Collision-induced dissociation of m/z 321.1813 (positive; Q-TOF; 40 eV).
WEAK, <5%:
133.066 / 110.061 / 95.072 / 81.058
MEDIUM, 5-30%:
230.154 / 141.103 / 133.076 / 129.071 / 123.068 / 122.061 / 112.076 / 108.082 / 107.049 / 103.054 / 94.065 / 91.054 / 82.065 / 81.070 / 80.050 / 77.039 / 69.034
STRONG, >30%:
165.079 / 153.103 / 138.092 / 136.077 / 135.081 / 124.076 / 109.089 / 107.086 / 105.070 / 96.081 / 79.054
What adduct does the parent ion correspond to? [M+H]+
Exact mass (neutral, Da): 320.1736
Which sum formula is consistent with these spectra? C17H24N2O4
Give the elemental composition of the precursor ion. C17H25N2O4+
double_bond_equivalents: 7
Inferred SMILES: CCc1ccc(OCC(=O)N2CCCC(O)(CC(N)=O)C2)cc1
